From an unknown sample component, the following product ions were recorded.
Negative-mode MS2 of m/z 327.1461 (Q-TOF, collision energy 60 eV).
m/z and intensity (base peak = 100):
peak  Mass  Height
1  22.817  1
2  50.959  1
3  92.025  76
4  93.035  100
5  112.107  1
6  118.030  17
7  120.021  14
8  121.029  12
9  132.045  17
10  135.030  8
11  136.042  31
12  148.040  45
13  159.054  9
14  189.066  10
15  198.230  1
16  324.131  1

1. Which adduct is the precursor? [M-H]-
2. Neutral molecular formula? C17H20N4O3
3. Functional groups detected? amide; phenol; tertiary amine; benzene ring; piperazine
4. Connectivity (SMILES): O=C(c1ccc(O)cc1)N1CCN(Cc2nc(C3CC3)no2)CC1
